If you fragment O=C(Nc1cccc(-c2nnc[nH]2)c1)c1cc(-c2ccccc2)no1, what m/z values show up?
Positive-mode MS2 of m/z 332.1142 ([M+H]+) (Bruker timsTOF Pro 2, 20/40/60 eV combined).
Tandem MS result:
peak 77.0387 33
peak 89.0388 11
peak 90.0343 4
peak 116.0499 40
peak 132.0564 2
peak 144.0458 100
peak 146.0593 5
peak 159.0658 4
peak 160.0508 2
peak 161.0827 16
peak 171.0669 5
peak 173.0821 3
peak 187.0619 15
peak 229.0718 3
peak 304.1189 3
peak 332.1151 83
CCS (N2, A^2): 191.3
